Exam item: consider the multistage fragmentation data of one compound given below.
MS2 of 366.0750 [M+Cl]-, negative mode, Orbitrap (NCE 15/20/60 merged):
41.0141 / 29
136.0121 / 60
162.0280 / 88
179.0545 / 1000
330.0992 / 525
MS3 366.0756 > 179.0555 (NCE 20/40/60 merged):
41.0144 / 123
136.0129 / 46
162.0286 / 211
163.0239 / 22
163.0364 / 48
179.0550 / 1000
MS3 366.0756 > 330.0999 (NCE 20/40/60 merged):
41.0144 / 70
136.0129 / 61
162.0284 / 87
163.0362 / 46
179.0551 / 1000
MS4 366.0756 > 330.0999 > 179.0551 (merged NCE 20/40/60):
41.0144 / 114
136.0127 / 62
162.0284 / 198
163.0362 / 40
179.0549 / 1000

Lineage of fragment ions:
C13H13ClF4N5O- -(C8H7ClFNO)-> C5H6F3N4-
C13H13ClF4N5O- -(ClH)-> C13H12F4N5O- -(C8H6FNO)-> C5H6F3N4-
Proposed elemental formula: C13H13F4N5O. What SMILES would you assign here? Cc1cccc(NC(=O)NC(C)c2nc(C(F)(F)F)n[nH]2)c1F.
